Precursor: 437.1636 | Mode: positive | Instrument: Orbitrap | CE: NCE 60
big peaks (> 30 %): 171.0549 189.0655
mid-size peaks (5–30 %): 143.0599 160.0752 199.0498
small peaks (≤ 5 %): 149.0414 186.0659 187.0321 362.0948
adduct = [M+H]+
neutral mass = 436.1569
formula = C23H24N4O3S
smiles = COCCNC(=O)CSc1nc2c([nH]c3ccccc32)c(=O)n1-c1cccc(C)c1C
